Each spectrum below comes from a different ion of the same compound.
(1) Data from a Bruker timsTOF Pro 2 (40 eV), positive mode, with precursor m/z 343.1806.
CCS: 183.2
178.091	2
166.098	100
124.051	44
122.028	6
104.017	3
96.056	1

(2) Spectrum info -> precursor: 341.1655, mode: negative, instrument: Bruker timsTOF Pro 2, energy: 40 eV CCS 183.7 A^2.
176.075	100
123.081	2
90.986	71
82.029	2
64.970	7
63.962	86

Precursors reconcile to 342.1733 from 343.1806 as [M+H]+, 342.1728 from 341.1655 as [M-H]-.
Q: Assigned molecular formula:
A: C15H26N4O3S
Q: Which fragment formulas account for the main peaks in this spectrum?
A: from the [M+H]+ precursor, 166.098 C8H12N3O+; 124.051 C5H6N3O+; 122.028 C3H8NO2S+; 104.017 C3H6NOS+
Q: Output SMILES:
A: CC(C)c1nn(C)cc1NC(=O)N1CCC(C)(C)S(=O)(=O)CC1
